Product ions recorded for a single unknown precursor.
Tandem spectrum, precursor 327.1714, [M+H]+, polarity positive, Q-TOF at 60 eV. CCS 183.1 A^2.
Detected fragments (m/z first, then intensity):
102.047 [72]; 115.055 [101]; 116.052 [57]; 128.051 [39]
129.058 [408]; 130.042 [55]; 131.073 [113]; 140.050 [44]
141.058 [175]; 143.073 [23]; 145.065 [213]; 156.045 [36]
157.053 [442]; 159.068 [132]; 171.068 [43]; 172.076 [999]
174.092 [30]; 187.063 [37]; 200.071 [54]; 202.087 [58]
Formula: C19H22N2O3
Rdbe: 10
Groups: amide; methoxy; benzene ring; pyridine; pyrrolidine
Smiles: COc1ccc2cc(C(=O)N3CCC4(CCOC4)C3)c(C)nc2c1
